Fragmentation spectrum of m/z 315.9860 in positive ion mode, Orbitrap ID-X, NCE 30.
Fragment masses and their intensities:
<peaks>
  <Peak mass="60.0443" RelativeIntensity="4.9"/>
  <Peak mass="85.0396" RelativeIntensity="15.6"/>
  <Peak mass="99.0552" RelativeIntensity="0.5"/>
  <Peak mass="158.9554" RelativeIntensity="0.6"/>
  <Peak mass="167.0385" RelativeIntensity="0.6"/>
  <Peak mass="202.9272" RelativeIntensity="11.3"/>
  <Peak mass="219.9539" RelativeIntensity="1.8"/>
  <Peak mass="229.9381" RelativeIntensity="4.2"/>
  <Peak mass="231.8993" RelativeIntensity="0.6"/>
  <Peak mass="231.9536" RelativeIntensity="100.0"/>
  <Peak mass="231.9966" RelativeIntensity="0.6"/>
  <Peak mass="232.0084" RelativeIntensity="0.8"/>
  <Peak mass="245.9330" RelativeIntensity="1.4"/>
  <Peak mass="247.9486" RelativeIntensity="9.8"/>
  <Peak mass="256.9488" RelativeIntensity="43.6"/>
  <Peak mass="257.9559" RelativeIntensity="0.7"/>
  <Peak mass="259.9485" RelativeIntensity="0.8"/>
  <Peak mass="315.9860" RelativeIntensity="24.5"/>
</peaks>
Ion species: [M+H]+. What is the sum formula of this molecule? C9H10BrN5OS. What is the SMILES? CSc1ncc(Br)c(NCc2nnc(C)o2)n1.
